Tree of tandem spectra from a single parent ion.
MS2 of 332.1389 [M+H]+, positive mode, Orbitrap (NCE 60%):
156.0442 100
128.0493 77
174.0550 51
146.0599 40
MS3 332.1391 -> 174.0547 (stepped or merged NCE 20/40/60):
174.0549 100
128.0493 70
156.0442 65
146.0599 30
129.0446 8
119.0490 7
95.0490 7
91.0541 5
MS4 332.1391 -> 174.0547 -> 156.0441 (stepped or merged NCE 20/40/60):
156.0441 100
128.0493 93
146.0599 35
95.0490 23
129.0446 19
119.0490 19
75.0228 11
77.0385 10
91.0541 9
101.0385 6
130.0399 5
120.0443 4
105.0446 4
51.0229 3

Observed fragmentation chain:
C20H18N3O2+ -(C10H10N2)-> C10H8NO2+ -(H2O)-> C10H6NO+
{"formula": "C20H17N3O2", "smiles": "NC(=O)c1cccc2c1CCCN2C(=O)c1cccc2cccnc12"}
